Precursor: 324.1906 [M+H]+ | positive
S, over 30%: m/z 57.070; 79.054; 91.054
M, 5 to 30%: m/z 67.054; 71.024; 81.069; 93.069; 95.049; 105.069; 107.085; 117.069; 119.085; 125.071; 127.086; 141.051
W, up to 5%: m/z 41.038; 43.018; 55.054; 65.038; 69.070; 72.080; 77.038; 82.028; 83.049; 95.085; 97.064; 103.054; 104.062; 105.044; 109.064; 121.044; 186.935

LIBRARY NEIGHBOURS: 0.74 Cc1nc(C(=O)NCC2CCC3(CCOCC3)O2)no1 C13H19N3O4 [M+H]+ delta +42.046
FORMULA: C16H25N3O4
GROUPS: amide
SMILES: CC(C)(C)c1nnc(C(=O)NCC2CCC3(CCOCC3)O2)o1
INSTRUMENT: Orbitrap ID-X
COLLISION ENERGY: NCE 60%
